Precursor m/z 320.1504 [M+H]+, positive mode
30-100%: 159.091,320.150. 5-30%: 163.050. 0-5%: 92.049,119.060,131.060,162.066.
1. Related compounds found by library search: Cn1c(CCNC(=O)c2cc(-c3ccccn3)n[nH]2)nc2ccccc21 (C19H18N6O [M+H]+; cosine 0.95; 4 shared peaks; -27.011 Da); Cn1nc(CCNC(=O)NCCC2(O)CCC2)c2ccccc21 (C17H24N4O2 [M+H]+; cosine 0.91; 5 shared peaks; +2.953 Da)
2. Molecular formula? C18H17N5O
3. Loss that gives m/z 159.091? C8H7N3O
4. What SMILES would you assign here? c12ccccn1cc(C(=O)NCCc1nc3ccccc3n1C)n2
5. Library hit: N-[2-(1-METHYL-1H-1,3-BENZODIAZOL-2-YL)ETHYL]IMIDAZO[1,2-A]PYRIDINE-2-CARBOXAMIDE
6. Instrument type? Orbitrap ID-X
7. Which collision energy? stepped or merged NCE 20/30/45/60
